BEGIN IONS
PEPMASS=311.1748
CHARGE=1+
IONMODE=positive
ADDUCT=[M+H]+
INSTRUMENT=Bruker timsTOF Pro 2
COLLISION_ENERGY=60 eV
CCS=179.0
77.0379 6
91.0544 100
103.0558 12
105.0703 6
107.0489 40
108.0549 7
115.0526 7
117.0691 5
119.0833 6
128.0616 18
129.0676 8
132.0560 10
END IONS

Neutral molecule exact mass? 310.1681. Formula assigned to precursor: C19H23N2O2+. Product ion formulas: 132.0560 C9H8O+, 128.0616 C10H8+, 115.0526 C9H7+, 107.0489 C7H7O+, 105.0703 C8H9+, 103.0558 C8H7+, 91.0544 C7H7+, 77.0379 C6H5+. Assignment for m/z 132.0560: C9H8O+. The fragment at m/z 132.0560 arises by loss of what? C10H15N2O. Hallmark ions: 107.0489 = hydroxybenzyl; 91.0544 = benzyl/tropylium; 77.0379 = phenyl. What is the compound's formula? C19H22N2O2. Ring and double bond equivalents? 10. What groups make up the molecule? amide; tertiary amine; benzene ring. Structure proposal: C=CCOc1ccc(CN(C)C(C(N)=O)c2ccccc2)cc1. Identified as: 2-[methyl({[4-(prop-2-en-1-yloxy)phenyl]methyl})amino]-2-phenylacetamide.
